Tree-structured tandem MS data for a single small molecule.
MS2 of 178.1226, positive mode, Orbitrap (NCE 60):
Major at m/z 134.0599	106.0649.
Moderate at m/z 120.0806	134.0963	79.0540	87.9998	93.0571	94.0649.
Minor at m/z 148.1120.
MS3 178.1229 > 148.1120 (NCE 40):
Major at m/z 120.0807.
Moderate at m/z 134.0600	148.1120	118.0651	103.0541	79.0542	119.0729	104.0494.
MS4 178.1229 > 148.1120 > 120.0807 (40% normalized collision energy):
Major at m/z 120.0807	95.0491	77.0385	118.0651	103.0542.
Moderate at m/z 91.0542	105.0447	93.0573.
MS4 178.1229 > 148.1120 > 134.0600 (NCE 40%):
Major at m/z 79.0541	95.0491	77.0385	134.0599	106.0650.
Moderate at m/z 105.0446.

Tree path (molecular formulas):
C11H16NO+ -(CH2O)-> C10H14N+ -(C2H4)-> C8H10N+
{"adduct": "[M+H]+", "formula": "C11H15NO", "smiles": "CCN(CC)c1ccc(C=O)cc1", "name": "4-(Diethylamino)benzaldehyde"}
